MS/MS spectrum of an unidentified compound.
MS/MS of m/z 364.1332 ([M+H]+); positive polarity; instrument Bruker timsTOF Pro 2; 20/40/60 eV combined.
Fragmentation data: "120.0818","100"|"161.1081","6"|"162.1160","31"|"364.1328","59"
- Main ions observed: 162.1160 C10H14N2+, 161.1081 C10H13N2+, 120.0818 C8H10N+
- m/z 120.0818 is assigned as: C8H10N+
- m/z 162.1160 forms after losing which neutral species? C7H8NO4S
- what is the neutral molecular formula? C17H21N3O4S
- How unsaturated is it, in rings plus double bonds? 9
- Inferred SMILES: CCn1cc(S(=O)(=O)N2CCN(c3ccccc3)CC2)cc1C(=O)O
- Can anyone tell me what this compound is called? 1-ethyl-4-[(4-phenylpiperazin-1-yl)sulfonyl]-1H-pyrrole-2-carboxylic acid
